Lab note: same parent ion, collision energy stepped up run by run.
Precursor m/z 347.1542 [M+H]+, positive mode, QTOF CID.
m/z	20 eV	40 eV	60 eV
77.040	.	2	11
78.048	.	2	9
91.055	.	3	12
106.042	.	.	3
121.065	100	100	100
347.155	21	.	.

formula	C17H22N4O2S
smiles	COc1ccc(Cn2ccc(NC(=O)N3CCCSCC3)n2)cc1
